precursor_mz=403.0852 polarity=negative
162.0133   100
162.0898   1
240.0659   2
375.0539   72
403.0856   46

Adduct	[M-H]-
Neutral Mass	404.0919
Formula	C19H15F3N4OS
Fragments	375.0539 C17H10F3N4OS-, 162.0133 C7H4N3S-
Smiles	O=C(NC1(c2cccc(C(F)(F)F)c2)CCC1)c1cnc(-c2ncccn2)s1
Instrument	Bruker timsTOF Pro 2
Collision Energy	20 eV
Ccs	197.8
